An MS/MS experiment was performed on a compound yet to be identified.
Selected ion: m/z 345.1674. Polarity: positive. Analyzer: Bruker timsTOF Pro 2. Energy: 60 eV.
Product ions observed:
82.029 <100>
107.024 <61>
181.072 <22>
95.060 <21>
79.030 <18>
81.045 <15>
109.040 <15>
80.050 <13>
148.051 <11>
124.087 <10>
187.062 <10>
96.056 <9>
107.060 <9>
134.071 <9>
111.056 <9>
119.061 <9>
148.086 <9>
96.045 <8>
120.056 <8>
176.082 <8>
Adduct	[M+H]+
Formula	C16H20N6O3
Smiles	CCc1nc(C2CCCN(c3c(C#N)c(=O)n(C)c(=O)n3C)C2)no1
